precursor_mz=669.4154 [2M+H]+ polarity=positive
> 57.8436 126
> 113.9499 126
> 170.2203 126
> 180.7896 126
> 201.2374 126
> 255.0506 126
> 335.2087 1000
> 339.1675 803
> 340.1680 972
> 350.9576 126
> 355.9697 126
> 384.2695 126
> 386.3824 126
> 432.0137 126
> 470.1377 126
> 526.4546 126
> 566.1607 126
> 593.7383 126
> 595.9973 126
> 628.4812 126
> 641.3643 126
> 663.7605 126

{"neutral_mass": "334.2057", "formula": "C19H27FN2O2", "precursor_ion": "C38H55F2N4O4+", "instrument": "Bruker timsTOF Pro 2", "collision_energy": "40 eV", "ccs": "267.7"}
